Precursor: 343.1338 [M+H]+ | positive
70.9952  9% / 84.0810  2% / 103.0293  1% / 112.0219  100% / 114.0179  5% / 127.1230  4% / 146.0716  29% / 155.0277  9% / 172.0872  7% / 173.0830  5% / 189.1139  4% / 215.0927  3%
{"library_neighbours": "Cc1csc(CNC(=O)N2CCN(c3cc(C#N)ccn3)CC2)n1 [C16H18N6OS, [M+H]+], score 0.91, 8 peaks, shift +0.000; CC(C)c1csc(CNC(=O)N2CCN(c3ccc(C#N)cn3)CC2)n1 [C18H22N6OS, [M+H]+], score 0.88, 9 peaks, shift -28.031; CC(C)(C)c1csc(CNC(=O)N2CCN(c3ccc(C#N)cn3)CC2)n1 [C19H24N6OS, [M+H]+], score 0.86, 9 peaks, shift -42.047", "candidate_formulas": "C16H24ClN2O2P (+0.4 ppm), C16H18N6OS (+0.7 ppm), C23H18O3 (+2.7 ppm), C18H24F2S2 (-6.5 ppm); 75 CHNOPSFCl formulas within 10 ppm", "formula": "C16H18N6OS", "precursor_ion": "C16H19N6OS+", "fragments": "155.0277 C6H7N2OS+; 146.0716 C8H8N3+; 112.0219 C5H6NS+", "smiles": "N1(c2cc(C#N)ccn2)CCN(C(=O)NCc2csc(C)n2)CC1", "instrument": "Bruker timsTOF Pro 2", "collision_energy": "40 eV", "ccs": "182.5"}
